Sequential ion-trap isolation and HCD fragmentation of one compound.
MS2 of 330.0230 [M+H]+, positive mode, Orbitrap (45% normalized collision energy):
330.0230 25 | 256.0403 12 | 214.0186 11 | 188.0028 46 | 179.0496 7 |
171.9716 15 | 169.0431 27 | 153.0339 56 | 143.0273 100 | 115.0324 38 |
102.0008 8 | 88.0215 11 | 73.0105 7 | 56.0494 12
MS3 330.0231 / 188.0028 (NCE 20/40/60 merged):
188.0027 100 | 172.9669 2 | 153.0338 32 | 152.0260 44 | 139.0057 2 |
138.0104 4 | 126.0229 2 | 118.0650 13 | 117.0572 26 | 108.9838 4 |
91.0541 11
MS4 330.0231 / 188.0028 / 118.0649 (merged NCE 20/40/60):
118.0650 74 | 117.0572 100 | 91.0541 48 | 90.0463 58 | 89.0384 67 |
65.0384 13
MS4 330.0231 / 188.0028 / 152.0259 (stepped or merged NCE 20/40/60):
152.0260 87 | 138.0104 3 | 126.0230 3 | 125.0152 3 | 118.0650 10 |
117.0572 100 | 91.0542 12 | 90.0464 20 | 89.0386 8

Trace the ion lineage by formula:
C13H14Cl2N3OS+, minus C5H6N2OS gives C8H8Cl2N+, minus Cl2 gives C8H8N+
C13H14Cl2N3OS+, minus C5H6N2OS gives C8H8Cl2N+, minus ClH gives C8H7ClN+
1. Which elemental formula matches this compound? C13H13Cl2N3OS
2. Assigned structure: O=C1CSC(N2CCN(c3ccc(Cl)c(Cl)c3)CC2)=N1
